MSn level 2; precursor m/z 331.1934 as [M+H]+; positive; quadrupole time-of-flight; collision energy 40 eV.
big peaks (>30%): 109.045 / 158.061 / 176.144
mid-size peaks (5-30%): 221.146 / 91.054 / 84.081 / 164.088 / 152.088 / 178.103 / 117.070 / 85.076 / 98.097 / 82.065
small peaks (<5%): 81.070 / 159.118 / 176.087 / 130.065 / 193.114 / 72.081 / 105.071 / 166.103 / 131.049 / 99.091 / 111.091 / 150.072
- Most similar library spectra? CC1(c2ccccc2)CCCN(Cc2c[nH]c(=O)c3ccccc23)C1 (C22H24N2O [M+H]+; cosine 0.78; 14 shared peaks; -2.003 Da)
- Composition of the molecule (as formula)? C18H23FN4O
- Major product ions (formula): 221.146 C13H18FN2+; 178.103 C11H13FN+; 164.088 C10H11FN+; 152.088 C9H11FN+; 117.070 C9H9+; 109.045 C7H6F+; 91.054 C7H7+; 84.081 C5H10N+
- Detected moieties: tertiary amine; benzene ring; aryl fluoride
- Annotation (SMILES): Fc1ccc(CN2CCCN(Cc3nc(C4CC4)no3)CC2)cc1
